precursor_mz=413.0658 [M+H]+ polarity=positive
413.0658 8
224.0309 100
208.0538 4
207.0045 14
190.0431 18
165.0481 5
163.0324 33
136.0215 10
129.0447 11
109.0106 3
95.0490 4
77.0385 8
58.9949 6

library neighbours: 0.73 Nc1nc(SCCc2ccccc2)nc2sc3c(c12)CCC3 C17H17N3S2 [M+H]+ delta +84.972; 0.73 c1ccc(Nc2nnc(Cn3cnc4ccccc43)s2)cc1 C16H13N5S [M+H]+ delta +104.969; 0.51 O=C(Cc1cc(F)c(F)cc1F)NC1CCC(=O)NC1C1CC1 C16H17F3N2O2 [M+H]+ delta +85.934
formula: C18H16N6S3
fragments: 224.0309 C9H10N3S2+; 207.0045 C9H7N2S2+; 190.0431 C9H8N3S+; 77.0385 C6H5+
smiles: Nc1nc(SCc2nnc(Nc3ccccc3)s2)nc2sc3c(c12)CCC3
instrument: Orbitrap ID-X, MSn scans merged into one pseudo-MS2
collision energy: stepped or merged NCE 20/30/40/60
